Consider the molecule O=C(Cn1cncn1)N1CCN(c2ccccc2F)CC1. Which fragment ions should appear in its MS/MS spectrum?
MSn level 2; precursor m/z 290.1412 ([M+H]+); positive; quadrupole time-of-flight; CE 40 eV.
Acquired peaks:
intense [>30%]: 122.0404 [C7H5FN+] 124.0560 [C7H7FN+] 138.0719 [C8H9FN+] 150.0715 [C9H9FN+] 151.0688 [C8H8FN2+] 178.0902 [C10H11FN2+] 179.0977 [C10H12FN2+]
moderate [5-30%]: 110.0361 [C4H4N3O+] 152.0871 [C9H11FN+] 162.0715 [C10H9FN+] 181.1140 [C10H14FN2+] 193.1144 [C11H14FN2+]
